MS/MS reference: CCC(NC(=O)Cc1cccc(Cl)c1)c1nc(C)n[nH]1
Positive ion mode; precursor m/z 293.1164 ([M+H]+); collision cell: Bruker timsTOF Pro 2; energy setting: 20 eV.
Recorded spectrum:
(293.116 m/z, 16); (170.037 m/z, 2); (141.114 m/z, 20); (125.016 m/z, 2); (124.087 m/z, 100).
